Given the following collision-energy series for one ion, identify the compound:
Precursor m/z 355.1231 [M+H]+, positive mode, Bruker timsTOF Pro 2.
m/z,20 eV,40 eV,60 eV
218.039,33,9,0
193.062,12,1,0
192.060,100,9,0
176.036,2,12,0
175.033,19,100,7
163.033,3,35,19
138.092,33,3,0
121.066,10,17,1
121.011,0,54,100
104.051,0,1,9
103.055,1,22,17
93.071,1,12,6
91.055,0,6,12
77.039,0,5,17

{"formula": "C18H18N4O2S", "smiles": "O=C(NCc1nnc(-c2ccccc2)s1)N1CCCC1c1ccco1"}
